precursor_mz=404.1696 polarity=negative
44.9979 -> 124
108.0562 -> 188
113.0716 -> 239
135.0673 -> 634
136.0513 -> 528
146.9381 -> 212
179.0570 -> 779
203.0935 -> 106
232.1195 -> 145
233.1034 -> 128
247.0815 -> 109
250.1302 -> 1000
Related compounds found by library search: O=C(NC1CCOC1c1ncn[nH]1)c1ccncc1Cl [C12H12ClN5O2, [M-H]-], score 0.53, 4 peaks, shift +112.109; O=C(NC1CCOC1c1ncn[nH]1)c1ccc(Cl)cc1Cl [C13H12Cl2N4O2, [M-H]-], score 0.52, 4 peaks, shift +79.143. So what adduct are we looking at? [M-H]-. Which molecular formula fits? C17H23N7O5. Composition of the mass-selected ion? C17H22N7O5-. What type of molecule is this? Carboxylic acids and derivatives / Amino acids, peptides, and analogues. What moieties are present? amide, imide, urea, pyrrolidine, imidazole. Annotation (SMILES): CN1C(=O)CC(C(=O)NC(Cc2cnc[nH]2)C(=O)N2CCCC2C(N)=O)NC1=O. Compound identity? Taltirelin. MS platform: Orbitrap ID-X. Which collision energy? 30% (normalized).
